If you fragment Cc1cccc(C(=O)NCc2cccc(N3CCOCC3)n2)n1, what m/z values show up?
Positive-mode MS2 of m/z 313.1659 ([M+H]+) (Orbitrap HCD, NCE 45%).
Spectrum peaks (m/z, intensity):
106.065 19
110.060 15
133.076 26 C8H9N2+
134.060 7 C8H8NO+
134.084 12 C8H10N2+
147.092 8 C9H11N2+
177.102 100 C10H13N2O+
195.113 8
